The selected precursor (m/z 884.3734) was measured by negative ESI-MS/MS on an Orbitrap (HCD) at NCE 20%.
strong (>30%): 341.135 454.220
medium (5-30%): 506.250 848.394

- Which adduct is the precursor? [M+Cl]-
- Proposed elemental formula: C42H51N13O7
- Precursor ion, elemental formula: C42H51ClN13O7-
- SMILES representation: CCn1nc(C)cc1C(=O)Nc1nc2cc(C(N)=O)cc(OC)c2n1CC=CCn1c(NC(=O)c2cc(C)nn2CC)nc2cc(C(N)=O)cc(OCCCN3CCOCC3)c21
- What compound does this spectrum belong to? diABZI STING agonist-1
